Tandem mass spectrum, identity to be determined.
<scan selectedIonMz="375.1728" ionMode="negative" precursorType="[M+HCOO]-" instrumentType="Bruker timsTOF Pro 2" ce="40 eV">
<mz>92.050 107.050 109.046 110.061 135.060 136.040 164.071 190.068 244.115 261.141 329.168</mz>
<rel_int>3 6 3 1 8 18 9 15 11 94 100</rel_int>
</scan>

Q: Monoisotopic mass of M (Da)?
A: 330.1744
Q: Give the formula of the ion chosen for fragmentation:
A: C20H24FN2O4-
Q: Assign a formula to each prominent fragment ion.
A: 329.168 C19H22FN2O2-, 261.141 C15H18FN2O-, 244.115 C15H15FNO-, 190.068 C11H9FNO-, 136.040 C7H6NO2-
Q: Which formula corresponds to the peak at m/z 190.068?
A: C11H9FNO-
Q: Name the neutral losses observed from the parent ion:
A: CH2O2 (formic acid from the adduct) to 329.168
Q: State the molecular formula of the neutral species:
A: C19H23FN2O2
Q: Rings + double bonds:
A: 9
Q: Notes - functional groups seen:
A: amide; benzene ring; pyrrolidine; aryl fluoride
Q: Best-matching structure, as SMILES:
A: O=C(NCC1(c2ccc(F)cc2)CC1)C1CCCN1C(=O)C1CC1
